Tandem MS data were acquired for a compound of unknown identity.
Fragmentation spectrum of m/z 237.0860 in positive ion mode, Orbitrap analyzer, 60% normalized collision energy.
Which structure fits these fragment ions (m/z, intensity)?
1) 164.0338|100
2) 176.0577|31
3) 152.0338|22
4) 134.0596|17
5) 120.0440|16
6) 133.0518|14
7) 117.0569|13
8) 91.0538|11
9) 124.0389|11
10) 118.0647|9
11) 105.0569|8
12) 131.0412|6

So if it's [M+H]+, the molecule itself is 237.0860 - 1.0073 = 236.0787 Da.
Got 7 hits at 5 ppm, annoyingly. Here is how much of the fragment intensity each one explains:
C6H13ClN6O2 -0.5 ppm, 59%
C9H14F2N2OS -3.2 ppm, 57%
C11H12N2O4 -4.2 ppm, 98%
Unlike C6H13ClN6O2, C11H12N2O4 can explain m/z 134.0596, namely as C8H8NO+.
Going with C11H12N2O4 here - most fragments fit it, -4.2 ppm off, RDBE 7.
Interpreting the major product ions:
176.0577 C9H8N2O2+, loss of C2H5O2
164.0338 C8H6NO3+, loss of C3H7NO
152.0338 C7H6NO3+, loss of C4H7NO
134.0596 C8H8NO+, loss of C3H5NO3
133.0518 C8H7NO+, loss of C3H6NO3
124.0389 C6H6NO2+, loss of C5H7NO2
120.0440 C7H6NO+, loss of C4H7NO3
117.0569 C8H7N+, loss of C3H6NO4
91.0538 C7H7+, loss of C4H6N2O4
Assign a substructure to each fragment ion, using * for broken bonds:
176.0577 *Oc1ccc(*)cc1N1CCNC1=O
164.0338 *N(*)c1cc(C(=O)O)ccc1OC
ID: COc1ccc(C(=O)O)cc1N1CCNC1=O  FORMULA: C11H12N2O4
